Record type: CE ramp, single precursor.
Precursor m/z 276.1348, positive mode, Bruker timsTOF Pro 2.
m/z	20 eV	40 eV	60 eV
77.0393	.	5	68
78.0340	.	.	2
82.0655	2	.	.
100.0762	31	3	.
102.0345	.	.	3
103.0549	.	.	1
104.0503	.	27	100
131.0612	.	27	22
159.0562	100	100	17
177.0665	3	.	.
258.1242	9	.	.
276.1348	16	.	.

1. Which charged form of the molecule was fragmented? [M+H]+
2. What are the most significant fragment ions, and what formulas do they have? 159.0562 C9H7N2O+, 131.0612 C8H7N2+, 100.0762 C5H10NO+, 77.0393 C6H5+
3. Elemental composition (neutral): C14H17N3O3
4. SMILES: Cc1cc(C(=O)N2CC(O)CC2CO)c2n[nH]cc2c1
